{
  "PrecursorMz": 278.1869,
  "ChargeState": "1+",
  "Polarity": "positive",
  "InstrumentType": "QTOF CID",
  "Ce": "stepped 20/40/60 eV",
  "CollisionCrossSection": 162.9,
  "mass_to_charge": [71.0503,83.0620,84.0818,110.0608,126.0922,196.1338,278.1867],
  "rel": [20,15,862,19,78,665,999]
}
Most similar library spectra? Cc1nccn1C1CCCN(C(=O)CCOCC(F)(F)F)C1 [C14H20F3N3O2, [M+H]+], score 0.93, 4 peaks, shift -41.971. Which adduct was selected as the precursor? [M+H]+. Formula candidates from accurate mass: C8H23N9S (-0.3 ppm), C15H23N3O2 (+2.2 ppm), C14H28ClNO2 (-4.4 ppm), C8H20FN9O (+7.7 ppm); 7 CHNOPSFCl formulas within 10 ppm. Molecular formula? C15H23N3O2. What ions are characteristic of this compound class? 84.0818 = tetrahydropyridinium (piperidine type). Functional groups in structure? amide; piperidine; imidazole. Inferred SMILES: Cc1nccn1C1CCCN(C(=O)CC2CCCO2)C1.
